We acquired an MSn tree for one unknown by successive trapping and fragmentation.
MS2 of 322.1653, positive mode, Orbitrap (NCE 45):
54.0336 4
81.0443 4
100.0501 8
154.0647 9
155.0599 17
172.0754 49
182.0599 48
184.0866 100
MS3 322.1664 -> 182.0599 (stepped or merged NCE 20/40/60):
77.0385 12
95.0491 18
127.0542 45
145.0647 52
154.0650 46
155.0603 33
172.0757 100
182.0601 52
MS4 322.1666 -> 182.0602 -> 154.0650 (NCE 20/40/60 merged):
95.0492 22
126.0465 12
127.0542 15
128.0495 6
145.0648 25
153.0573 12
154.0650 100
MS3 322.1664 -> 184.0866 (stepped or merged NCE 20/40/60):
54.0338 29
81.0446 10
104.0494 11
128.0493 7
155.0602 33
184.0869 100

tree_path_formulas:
C18H20N5O+ -(C6H12N4)-> C12H8NO+ -(CO)-> C11H8N+
What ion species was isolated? [M+H]+
Determine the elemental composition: C18H19N5O
What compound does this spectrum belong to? 5-phenyl-N-{[1-(propan-2-yl)-1H-1,2,4-triazol-5-yl]methyl}pyridine-3-carboxamide
Give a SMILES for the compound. CC(C)n1ncnc1CNC(=O)c1cncc(-c2ccccc2)c1
